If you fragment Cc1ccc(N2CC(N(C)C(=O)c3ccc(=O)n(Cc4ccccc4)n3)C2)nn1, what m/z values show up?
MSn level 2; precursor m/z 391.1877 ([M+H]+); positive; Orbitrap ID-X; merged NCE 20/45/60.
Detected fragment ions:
80.0491  3, 91.0539  39, 93.0444  5, 95.0600  3, 107.0600  3, 121.0757  5, 122.0709  6, 133.0631  2, 148.0866  96, 185.0820  3, 231.0765  5, 391.1876  100
